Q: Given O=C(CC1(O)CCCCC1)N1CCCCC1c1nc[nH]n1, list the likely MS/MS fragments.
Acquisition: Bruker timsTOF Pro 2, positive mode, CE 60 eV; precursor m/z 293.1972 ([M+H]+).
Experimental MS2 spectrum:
67.0554  104 [C5H7+]
70.0411  388 [C2H4N3+]
77.0397  36
79.0549  35 [C6H7+]
81.0709  40 [C6H9+]
82.0403  23 [C3H4N3+]
84.0818  1000 [C5H10N+]
91.0554  26
92.0502  22 [C6H6N+]
93.0704  60 [C7H9+]
95.0862  272 [C7H11+]
108.0563  78 [C5H6N3+]
120.0565  26 [C6H6N3+]
121.0635  20 [C8H9O+]
136.0880  94 [C7H10N3+]
153.1144  30 [C7H13N4+]
